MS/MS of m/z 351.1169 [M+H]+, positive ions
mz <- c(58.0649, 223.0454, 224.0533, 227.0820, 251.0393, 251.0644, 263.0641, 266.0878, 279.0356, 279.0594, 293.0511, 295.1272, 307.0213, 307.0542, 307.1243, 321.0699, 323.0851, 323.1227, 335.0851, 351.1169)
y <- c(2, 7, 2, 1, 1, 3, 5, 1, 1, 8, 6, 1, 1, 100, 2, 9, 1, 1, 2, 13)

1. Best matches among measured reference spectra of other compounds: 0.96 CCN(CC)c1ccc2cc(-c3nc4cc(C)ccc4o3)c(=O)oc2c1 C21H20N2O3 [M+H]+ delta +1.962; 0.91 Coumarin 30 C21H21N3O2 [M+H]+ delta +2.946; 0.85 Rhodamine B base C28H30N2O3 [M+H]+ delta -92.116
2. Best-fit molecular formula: C20H18N2O2S
3. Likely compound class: Coumarins and derivatives
4. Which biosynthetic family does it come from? Shikimates and Phenylpropanoids; Coumarins; Simple coumarins
5. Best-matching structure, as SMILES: CCN(CC)c1ccc2cc(-c3nc4ccccc4s3)c(=O)oc2c1
6. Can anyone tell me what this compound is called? Coumarin 6
7. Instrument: Orbitrap ID-X
8. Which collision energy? NCE 60
